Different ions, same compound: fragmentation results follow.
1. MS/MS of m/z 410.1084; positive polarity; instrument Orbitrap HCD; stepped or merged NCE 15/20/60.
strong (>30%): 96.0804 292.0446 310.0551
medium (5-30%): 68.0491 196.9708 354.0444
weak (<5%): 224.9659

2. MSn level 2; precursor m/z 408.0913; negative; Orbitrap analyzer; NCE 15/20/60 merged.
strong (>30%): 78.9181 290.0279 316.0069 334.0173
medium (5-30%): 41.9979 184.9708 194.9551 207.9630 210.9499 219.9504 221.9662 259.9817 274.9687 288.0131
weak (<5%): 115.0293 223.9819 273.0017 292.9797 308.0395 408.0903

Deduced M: 409.1011 from 410.1084 as [M+H]+, 409.0986 from 408.0913 as [M-H]-.
FORMULA	C18H24BrN3O3
FRAGMENTS	from the [M-H]- precursor, 334.0173 C14H13BrN3O2-; 316.0069 C14H11BrN3O-; 290.0279 C13H13BrN3-; 219.9504 C8H3BrN3-; 78.9181 Br-
SMILES	C(=O)(Nc1ccc(Br)cc1N)C1C2CCC(C2)N1C(=O)OC(C)(C)C
